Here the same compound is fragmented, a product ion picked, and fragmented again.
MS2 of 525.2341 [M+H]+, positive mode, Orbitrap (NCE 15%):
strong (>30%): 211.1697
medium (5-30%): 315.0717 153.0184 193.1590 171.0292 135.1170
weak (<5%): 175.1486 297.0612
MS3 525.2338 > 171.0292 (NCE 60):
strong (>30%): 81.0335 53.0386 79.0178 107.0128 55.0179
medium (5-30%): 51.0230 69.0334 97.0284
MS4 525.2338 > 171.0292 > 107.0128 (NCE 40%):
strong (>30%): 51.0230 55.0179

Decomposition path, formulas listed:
C26H37O11+ -(C19H30O6)-> C7H7O5+ -(CH4O3)-> C6H3O2+
{"formula": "C26H36O11", "class": "Fatty acyl glycosides", "smiles": "CC1=CC(=O)CC(C)(C)C1CCC(C)OC1OC(COC(=O)c2cc(O)c(O)c(O)c2)C(O)C(O)C1O"}
